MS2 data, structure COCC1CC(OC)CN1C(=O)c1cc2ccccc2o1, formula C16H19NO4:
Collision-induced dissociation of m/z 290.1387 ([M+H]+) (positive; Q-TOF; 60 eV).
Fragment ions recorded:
s (>30%) | 145.029 [C9H5O2+], 89.039 [C7H5+]
m (5-30%) | 131.050
w (<5%) | 103.055 [C8H7+]
Ion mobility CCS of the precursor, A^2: 165.1
